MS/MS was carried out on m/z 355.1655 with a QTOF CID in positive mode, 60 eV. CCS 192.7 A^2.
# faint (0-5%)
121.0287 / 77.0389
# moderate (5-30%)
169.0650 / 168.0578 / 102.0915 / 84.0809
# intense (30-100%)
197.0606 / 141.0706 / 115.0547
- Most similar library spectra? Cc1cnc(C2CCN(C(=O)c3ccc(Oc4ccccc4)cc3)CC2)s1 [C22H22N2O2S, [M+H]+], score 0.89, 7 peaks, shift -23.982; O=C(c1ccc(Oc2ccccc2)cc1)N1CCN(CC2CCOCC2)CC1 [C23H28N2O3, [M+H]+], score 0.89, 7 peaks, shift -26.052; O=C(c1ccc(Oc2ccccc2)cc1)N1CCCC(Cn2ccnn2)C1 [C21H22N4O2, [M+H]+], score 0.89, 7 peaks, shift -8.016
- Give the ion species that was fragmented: [M+H]+
- Monoisotopic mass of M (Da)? 354.1580
- Possible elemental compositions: C20H22N2O4 (+0.8 ppm), C8H22F4N8OS (+2.5 ppm), C10H23ClF4N6O (+6.8 ppm), C15H20F2N6O2 (-9.5 ppm); 65 CHNOPSFCl formulas within 10 ppm
- Deduce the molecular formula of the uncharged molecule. C20H22N2O4
- What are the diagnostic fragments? 84.0809 = tetrahydropyridinium (piperidine type); 77.0389 = phenyl
- Rings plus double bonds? 11
- What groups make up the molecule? amide, alcohol, benzene ring, piperidine
- SMILES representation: O=C(NCC(=O)N1CCCC(O)C1)c1ccc(Oc2ccccc2)cc1
- Identify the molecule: N-[2-(3-hydroxypiperidin-1-yl)-2-oxoethyl]-4-phenoxybenzamide
